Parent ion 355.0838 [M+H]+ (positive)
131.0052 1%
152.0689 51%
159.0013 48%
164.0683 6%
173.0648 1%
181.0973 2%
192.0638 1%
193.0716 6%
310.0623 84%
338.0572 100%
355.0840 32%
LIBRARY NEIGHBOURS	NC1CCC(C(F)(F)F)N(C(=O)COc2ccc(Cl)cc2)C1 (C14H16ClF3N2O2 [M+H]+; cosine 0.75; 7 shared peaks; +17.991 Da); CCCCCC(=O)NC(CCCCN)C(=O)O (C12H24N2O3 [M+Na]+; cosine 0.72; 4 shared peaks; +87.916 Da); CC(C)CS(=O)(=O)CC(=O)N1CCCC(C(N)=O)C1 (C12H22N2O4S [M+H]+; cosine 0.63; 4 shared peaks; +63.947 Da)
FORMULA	C14H15ClF4N2O2
PRECURSOR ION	C14H16ClF4N2O2+
FRAGMENTS	338.0572 C14H13ClF4NO2+; 310.0623 C13H13ClF4NO+; 152.0689 C6H9F3N+
GROUPS	amide, primary amine, benzene ring, piperidine, trifluoromethyl, aryl fluoride, aryl chloride
SMILES	NC1CCC(C(F)(F)F)N(C(=O)COc2ccc(F)cc2Cl)C1
INSTRUMENT	Bruker timsTOF Pro 2
COLLISION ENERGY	20 eV
CCS	170.3
